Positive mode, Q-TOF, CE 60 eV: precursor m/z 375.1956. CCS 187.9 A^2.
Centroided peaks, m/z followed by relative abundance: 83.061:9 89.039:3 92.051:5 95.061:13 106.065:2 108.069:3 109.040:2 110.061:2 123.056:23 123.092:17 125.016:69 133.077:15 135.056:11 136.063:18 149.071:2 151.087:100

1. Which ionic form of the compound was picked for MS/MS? [M+H]+
2. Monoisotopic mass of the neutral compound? 374.1873
3. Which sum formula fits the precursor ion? C20H28ClN4O+
4. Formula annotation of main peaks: 151.087 C8H11N2O+, 133.077 C8H9N2+, 125.016 C7H6Cl+, 123.092 C7H11N2+, 123.056 C6H7N2O+
5. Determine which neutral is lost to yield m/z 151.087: C12H17ClN2
6. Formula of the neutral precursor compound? C20H27ClN4O
7. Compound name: 1-[(4-chlorophenyl)methyl]-4-[3-methyl-5-(propan-2-yl)-1H-pyrazole-4-carbonyl]-1,4-diazepane
8. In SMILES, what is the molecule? Cc1n[nH]c(C(C)C)c1C(=O)N1CCCN(Cc2ccc(Cl)cc2)CC1
